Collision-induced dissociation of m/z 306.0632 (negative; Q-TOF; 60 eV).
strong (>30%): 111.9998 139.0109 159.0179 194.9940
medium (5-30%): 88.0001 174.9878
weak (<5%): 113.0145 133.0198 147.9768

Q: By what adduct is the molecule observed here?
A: [M-H]-
Q: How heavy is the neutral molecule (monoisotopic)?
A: 307.0699
Q: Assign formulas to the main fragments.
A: 194.9940 C6H3ClF3N2-, 174.9878 C6H2ClF2N2-, 159.0179 C6H2F3N2-, 139.0109 C6HF2N2-
Q: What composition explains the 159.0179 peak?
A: C6H2F3N2-
Q: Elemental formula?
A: C12H13ClF3N3O
Q: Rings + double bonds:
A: 6
Q: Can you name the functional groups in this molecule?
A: lactam, aniline nitrogen, pyridine, trifluoromethyl, aryl chloride
Q: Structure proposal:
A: O=C1CCCC(CNc2ncc(C(F)(F)F)cc2Cl)N1
